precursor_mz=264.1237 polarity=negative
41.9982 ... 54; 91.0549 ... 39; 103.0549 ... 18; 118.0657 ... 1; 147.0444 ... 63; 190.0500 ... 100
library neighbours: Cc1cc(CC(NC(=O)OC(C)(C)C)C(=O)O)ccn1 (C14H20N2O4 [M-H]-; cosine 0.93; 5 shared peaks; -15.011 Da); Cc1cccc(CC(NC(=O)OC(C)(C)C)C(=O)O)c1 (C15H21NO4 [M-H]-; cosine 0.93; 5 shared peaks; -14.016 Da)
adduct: [M-H]-
formula: C14H19NO4
precursor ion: C14H18NO4-
fragments: 190.0500 C10H8NO3-, 147.0444 C9H7O2-, 103.0549 C8H7-, 91.0549 C7H7-, 41.9982 CNO-
class: Organic acids and derivatives > Carboxylic acids and derivatives > Amino acids, peptides, and analogues
smiles: CC(C)(C)OC(=O)NC(Cc1ccccc1)C(=O)O
instrument: Orbitrap ID-X, MSn scans merged into one pseudo-MS2
collision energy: stepped or merged NCE 15/20/40/60
